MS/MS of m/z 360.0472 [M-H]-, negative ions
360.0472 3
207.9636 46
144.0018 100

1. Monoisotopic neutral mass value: 361.0551
2. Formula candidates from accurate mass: C18H14Cl2FN3 (-1.1 ppm), C15H17ClFNO4S (-1.7 ppm), C7H16Cl2F3N5O4 (+3.7 ppm), C14H14F3N3OS2 (+4.0 ppm); 68 CHNOPSFCl formulas within 5 ppm
3. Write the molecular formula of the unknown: C15H17ClFNO4S
4. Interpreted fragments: 207.9636 C6H4ClFNO2S-, 144.0018 C6H4ClFN-
5. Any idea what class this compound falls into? Sulfanilides
6. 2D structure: CCOC(=O)C1=CCCCC1S(=O)(=O)Nc1ccc(F)cc1Cl
7. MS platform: Orbitrap ID-X
8. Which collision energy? NCE 15
